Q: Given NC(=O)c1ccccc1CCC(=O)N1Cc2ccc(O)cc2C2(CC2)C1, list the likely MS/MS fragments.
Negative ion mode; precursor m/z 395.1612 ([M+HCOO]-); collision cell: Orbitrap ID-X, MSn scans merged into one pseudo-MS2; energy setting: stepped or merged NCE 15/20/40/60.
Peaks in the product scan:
big peaks (over 30%): [349.1555 [C21H21N2O3-]]
mid-size peaks (5 to 30%): [41.9984 [CNO-], 44.9979, 131.0504 [C9H7O-], 145.0662 [C10H9O-], 147.0818 [C10H11O-], 174.0926 [C11H12NO-]]
small peaks (up to 5%): [159.0692 [C10H9NO-], 172.0772 [C11H10NO-], 174.0562 [C10H8NO2-], 331.1450 [C21H19N2O2-]]
